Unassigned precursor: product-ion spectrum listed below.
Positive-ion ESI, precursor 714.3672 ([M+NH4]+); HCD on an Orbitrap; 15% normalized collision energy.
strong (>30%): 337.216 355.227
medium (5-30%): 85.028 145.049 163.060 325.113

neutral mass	696.3357
precursor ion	C35H56NO14+
fragments	355.227 C23H31O3+, 337.216 C23H29O2+, 325.113 C12H21O10+, 163.060 C6H11O5+, 145.049 C6H9O4+, 85.028 C4H5O2+
formula	C35H52O14
rdbe	10
class	Steroidal glycosides
groups	lactone; alcohol; glycoside; steroid-type tetracycle
smiles	C1(CO)OC(OC2C(O)C(CO)OC(OC3CCC4(C)C(=CCC5C4CCC4(C)C(=C6COC(=O)C6)CCC54O)C3)C2O)C(O)C(O)C1O
